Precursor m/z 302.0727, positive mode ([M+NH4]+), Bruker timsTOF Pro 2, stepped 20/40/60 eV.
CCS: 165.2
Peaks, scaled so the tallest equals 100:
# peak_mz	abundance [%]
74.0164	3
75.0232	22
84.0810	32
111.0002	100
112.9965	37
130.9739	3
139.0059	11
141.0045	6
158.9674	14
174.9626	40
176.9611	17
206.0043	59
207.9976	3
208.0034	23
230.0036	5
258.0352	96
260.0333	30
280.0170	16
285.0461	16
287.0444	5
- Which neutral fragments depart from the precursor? H3N (ammonia from the adduct) to 285.0461
- Suggest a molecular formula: C12H13ClN2O2S
- Does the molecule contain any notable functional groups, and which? nitrile, sulfonamide, benzene ring, aryl chloride
- Resolved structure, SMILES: CN(C1(C#N)CCC1)S(=O)(=O)c1ccccc1Cl
